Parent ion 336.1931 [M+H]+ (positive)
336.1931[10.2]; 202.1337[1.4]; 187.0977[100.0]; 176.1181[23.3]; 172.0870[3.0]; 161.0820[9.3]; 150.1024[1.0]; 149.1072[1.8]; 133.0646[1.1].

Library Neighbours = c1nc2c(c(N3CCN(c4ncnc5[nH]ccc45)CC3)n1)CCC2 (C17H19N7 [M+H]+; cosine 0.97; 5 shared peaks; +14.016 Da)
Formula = C18H21N7
Fragments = 187.0977 C10H11N4+, 176.1181 C10H14N3+, 161.0820 C8H9N4+
Smiles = Cc1nc(C2CC2)cc(N2CCN(c3nccn4nccc34)CC2)n1
Instrument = Orbitrap ID-X
Collision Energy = NCE 45%
